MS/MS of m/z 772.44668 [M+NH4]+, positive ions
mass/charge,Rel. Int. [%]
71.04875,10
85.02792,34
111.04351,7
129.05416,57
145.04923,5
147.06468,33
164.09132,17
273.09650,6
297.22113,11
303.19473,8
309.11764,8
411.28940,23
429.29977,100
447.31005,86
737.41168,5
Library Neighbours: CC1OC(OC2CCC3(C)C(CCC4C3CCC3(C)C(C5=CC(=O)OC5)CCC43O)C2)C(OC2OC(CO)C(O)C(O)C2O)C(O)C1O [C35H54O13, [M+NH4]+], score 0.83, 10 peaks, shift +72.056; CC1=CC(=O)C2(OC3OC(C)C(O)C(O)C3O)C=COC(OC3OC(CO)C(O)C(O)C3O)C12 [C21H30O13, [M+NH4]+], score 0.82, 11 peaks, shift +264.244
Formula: C39H62O14
Fragments: 447.31005 C27H43O5+, 429.29977 C27H41O4+, 147.06468 C6H11O4+, 129.05416 C6H9O3+, 85.02792 C4H5O2+
Rdbe: 9
Class: Lipids and lipid-like molecules > Steroids and steroid derivatives
Smiles: CC1CCC2(OC1)OC1CC3C4CC(=O)C5CC(OC6OC(CO)C(O)C(O)C6OC6OC(C)C(O)C(O)C6O)CCC5(C)C4CCC3(C)C1(O)C2C
Name: 25(R)-3
Instrument: Orbitrap ID-X
Collision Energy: NCE 20%
